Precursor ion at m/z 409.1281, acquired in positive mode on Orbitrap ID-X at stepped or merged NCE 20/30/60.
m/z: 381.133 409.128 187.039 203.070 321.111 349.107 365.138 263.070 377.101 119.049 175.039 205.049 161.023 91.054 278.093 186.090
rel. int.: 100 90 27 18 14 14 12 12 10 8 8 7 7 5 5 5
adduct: [M+H-H2O]+
fragments: 381.133 C22H21O6+, 349.107 C21H17O5+, 321.111 C20H17O4+, 203.070 C12H11O3+, 187.039 C11H7O3+
formula: C23H22O8
smiles: C=C(C)C1Cc2c(ccc3c2OC2C(O)Oc4cc(OC)c(OC)cc4C2(O)C3=O)O1
